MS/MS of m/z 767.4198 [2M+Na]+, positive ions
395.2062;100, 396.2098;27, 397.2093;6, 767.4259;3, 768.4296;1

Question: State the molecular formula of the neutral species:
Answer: C20H28N4O3
Question: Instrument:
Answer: Bruker timsTOF Pro 2
Question: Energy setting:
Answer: stepped 20/40/60 eV
Question: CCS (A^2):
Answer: 282.6
